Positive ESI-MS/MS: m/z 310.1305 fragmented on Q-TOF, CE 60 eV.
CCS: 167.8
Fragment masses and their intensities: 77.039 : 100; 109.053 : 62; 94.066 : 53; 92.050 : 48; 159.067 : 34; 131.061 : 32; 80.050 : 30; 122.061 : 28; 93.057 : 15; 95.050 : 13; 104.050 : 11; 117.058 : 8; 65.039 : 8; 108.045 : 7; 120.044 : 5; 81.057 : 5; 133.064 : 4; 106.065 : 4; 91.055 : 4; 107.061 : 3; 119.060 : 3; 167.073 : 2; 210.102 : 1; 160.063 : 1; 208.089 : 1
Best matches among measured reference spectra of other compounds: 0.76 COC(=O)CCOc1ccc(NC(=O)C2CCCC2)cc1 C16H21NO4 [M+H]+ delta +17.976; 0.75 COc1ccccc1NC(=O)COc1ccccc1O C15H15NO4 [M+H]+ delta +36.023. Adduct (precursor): [M+H]+. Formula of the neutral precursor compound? C16H15N5O2. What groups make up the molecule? amide; benzene ring. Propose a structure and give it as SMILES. CC(=O)Nc1ccccc1OCc1nnnn1-c1ccccc1.
